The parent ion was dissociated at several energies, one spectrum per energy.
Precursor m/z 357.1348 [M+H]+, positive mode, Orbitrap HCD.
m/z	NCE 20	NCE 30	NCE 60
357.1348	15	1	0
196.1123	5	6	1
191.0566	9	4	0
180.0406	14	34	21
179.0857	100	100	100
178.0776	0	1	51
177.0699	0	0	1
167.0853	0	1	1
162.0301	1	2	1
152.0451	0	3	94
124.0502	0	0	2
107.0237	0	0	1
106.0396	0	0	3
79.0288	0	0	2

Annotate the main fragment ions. 179.0857 C14H11+, 178.0776 C14H10+
Which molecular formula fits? C21H16N4O2
Identify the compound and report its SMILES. O=C(c1ccc2[nH]c(=O)[nH]c2n1)N1Cc2ccccc2-c2ccccc2C1
